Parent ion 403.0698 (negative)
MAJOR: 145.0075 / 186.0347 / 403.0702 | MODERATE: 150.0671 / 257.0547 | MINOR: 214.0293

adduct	[M-H]-
neutral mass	404.0766
candidate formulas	C15H15F3N4O4S (+1.2 ppm), C22H17N2O2PS (+5.5 ppm), C18H17ClF4N2S (+8.3 ppm); 237 CHNOPSFCl formulas within 10 ppm
formula	C15H15F3N4O4S
fragments	257.0547 C11H8F3N2O2-, 145.0075 C4H5N2O2S-
smiles	n1cn(C)cc1S(=O)(=O)NC1CCN(c2cccc(OC(F)(F)F)c2)C1=O
name	1-methyl-N-{2-oxo-1-[3-(trifluoromethoxy)phenyl]pyrrolidin-3-yl}-1H-imidazole-4-sulfonamide
instrument	Bruker timsTOF Pro 2
collision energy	20 eV
ccs	193.2
